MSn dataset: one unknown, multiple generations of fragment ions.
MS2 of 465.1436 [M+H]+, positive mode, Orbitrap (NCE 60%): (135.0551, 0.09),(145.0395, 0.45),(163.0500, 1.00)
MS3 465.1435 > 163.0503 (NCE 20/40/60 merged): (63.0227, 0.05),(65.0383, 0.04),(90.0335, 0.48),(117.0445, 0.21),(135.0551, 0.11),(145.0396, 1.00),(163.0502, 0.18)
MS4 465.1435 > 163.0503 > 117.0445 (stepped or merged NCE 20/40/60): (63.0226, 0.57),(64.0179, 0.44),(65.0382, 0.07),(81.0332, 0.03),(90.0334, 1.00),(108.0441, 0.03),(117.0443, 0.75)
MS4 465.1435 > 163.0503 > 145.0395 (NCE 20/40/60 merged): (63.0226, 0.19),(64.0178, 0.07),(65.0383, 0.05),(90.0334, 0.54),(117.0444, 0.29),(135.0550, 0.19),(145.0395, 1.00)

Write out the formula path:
C23H22ClN6O3+ -(C15H15ClN4O)-> C8H7N2O2+ -(CH2O2)-> C7H5N2+
C23H22ClN6O3+ -(C15H15ClN4O)-> C8H7N2O2+ -(H2O)-> C8H5N2O+
Question: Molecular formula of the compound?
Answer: C23H21ClN6O3
Question: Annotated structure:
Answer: COCCOc1nc(-c2ccc(Cl)nc2)nc2c1CN(C(=O)c1ncn3ccccc13)CC2
Question: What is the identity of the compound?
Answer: THPP-1
